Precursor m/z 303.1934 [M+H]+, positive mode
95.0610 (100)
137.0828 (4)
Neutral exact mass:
302.1855
Formulas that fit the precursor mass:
C7H24ClFN10 (+1.1 ppm), C15H22N6O (+2.0 ppm), C9H24F2N6O3 (-5.5 ppm); 16 CHNOPSFCl formulas within 10 ppm
Molecular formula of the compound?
C15H22N6O
Give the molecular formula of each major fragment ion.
137.0828 C6H9N4+, 95.0610 C5H7N2+
Annotation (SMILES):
N(C)(Cc1nccn1C)c1nccc(NC2CCCOC2)n1
Instrument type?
Bruker timsTOF Pro 2
Which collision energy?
60 eV
Collision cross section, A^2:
174.3
